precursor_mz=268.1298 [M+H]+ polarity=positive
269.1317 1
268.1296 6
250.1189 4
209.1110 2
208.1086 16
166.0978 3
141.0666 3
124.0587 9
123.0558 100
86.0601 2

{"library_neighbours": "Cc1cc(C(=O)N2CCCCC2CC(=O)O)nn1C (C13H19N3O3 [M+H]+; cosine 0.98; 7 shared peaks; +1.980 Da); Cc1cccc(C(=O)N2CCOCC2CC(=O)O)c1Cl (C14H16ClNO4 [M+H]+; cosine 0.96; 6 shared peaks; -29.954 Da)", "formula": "C12H17N3O4", "fragments": "250.1189 C12H16N3O3+; 208.1086 C10H14N3O2+; 123.0558 C6H7N2O+", "neutral_losses": "H2O (water) to 250.1189; C2H4O2 (acetic acid) to 208.1086", "smiles": "Cc1cc(C(=O)N2CCOCC2CC(=O)O)nn1C", "name": "2-[4-(1,5-dimethyl-1H-pyrazole-3-carbonyl)morpholin-3-yl]acetic acid", "instrument": "Bruker timsTOF Pro 2", "collision_energy": "20/40/60 eV combined", "ccs": "157.6"}
